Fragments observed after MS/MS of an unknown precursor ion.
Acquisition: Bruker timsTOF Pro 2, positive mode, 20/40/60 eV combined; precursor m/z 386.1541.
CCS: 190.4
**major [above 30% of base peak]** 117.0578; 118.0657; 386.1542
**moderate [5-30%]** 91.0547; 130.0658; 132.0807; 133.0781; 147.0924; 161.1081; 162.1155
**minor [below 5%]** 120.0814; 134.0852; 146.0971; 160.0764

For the [M+H]+ case the neutral comes to 386.1541 - 1.0073 = 385.1468 Da.
104 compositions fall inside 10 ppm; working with C20H23N3O3S (+2.1 ppm; RDBE 11).
MS2 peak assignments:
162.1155 C10H14N2+, loss of C10H10NO3S
161.1081 C10H13N2+, loss of C10H11NO3S
147.0924 C9H11N2+, loss of C11H13NO3S
130.0658 C9H8N+, loss of C11H16N2O3S
118.0657 C8H8N+, loss of C12H16N2O3S
117.0578 C8H7N+, loss of C12H17N2O3S
91.0547 C7H7+, loss of C13H17N3O3S; benzyl/tropylium
Everything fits 3,3-dimethyl-5-[(4-methyl-2,3,4,5-tetrahydro-1H-1,4-benzodiazepin-1-yl)sulfonyl]-2,3-dihydro-1H-indol-2-one, C20H23N3O3S, SMILES CN1CCN(S(=O)(=O)c2ccc3c(c2)C(C)(C)C(=O)N3)c2ccccc2C1.
